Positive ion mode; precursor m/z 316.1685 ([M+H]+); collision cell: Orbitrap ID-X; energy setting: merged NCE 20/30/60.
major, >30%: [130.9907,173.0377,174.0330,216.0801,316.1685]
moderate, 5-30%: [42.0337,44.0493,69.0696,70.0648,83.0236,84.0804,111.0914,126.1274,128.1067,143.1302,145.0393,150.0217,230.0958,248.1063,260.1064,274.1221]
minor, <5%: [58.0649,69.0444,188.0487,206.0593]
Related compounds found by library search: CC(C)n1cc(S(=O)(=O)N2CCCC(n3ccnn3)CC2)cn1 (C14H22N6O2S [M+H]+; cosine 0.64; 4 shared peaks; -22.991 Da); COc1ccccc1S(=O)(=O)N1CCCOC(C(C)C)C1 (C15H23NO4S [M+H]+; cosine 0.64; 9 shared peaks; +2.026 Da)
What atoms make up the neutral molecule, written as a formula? C14H25N3O3S
Functional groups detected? sulfonamide, pyrazole
Chemical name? 2-(propan-2-yl)-4-{[1-(propan-2-yl)-1H-pyrazol-4-yl]sulfonyl}-1,4-oxazepane
Any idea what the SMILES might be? O1CCCN(S(=O)(=O)c2cnn(C(C)C)c2)CC1C(C)C
